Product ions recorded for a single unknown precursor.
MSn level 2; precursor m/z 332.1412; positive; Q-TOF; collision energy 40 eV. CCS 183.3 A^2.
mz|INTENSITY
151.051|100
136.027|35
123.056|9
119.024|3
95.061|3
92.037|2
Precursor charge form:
[M+H]+
Neutral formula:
C17H18FN3O3
Putative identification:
2-(4-fluorophenyl)-N-(2-methoxypyridin-3-yl)morpholine-4-carboxamide
Structure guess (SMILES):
COc1ncccc1NC(=O)N1CCOC(c2ccc(F)cc2)C1
